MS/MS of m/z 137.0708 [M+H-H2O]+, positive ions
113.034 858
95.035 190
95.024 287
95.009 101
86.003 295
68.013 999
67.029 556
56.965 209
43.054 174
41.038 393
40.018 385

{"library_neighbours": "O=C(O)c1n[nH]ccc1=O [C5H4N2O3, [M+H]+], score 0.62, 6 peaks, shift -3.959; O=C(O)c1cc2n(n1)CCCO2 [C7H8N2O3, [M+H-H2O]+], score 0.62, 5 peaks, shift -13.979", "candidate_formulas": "C7H10N2O2 (-0.9 ppm)", "formula": "C7H10N2O2", "fragments": "95.024 C4H3N2O+, 67.029 C3H3N2+, 43.054 C3H7+, 41.038 C3H5+", "instrument": "Orbitrap ID-X", "collision_energy": "60% (normalized)"}
